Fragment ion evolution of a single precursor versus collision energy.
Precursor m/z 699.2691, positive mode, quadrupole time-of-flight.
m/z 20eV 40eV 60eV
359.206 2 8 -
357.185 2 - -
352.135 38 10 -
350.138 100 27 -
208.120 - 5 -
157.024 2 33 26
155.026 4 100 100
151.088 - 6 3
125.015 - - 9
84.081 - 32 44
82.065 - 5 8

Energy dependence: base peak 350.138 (C16H21ClN5O2+) at low CE -> 155.026 (C8H8ClO+) at high CE.
{"adduct": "[2M+H]+", "fragments": "350.138 C16H21ClN5O2+; 155.026 C8H8ClO+; 84.081 C5H10N+", "formula": "C16H20ClN5O2", "smiles": "COc1cc(Cl)ccc1CNC(=O)c1cn(C2CCNCC2)nn1"}
